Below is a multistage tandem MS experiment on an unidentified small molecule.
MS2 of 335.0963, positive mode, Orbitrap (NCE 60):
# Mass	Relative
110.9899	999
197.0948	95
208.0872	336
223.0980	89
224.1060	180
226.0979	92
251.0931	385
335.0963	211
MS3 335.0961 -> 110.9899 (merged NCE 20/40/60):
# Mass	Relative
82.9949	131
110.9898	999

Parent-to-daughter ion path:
C18H15N4OS+ -(C13H12N4)-> C5H3OS+
1. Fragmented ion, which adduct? [M+H]+
2. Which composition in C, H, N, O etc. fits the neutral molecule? C18H14N4OS
3. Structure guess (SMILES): Cc1c(-c2cccc(NC(=O)c3cccs3)c2)nc2ncccn12
